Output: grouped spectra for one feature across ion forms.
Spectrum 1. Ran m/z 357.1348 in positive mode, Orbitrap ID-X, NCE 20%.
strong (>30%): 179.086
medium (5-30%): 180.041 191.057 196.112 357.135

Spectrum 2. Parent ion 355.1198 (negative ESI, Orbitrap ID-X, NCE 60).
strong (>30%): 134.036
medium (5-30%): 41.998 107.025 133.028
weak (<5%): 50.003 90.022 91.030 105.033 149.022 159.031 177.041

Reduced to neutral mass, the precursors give 356.1275 from 357.1348 as [M+H]+; 356.1271 from 355.1198 as [M-H]-.
FORMULA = C21H16N4O2
FRAGMENTS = from the [M+H]+ precursor, 196.112 C14H14N+; 191.057 C8H7N4O2+; 179.086 C14H11+
SMILES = O=C(c1ccc2[nH]c(=O)[nH]c2n1)N1Cc2ccccc2-c2ccccc2C1
